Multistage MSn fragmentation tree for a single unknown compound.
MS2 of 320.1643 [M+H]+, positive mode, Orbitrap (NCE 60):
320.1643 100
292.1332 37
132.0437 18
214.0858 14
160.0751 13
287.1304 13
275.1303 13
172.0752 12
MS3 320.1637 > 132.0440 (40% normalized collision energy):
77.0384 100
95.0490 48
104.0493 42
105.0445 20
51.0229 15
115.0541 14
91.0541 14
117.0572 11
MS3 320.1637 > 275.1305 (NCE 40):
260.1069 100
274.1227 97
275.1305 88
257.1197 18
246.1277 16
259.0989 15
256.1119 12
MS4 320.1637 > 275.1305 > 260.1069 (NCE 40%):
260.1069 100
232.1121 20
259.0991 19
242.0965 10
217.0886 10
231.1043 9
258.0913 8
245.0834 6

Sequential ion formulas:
C21H22NO2+ -(C13H16O)-> C8H6NO+
C21H22NO2+ -(C2H5O)-> C19H17NO+ -(CH3)-> C18H14NO+
Formula	C21H21NO2
Smiles	Cc1cc(C)c(-c2c(O)c3cccc4c3n(c2=O)CCC4)c(C)c1
Name	7-hydroxy-6-mesityl-2,3-dihydro-1H,5H-pyrido[3,2,1-ij]quinolin-5-one
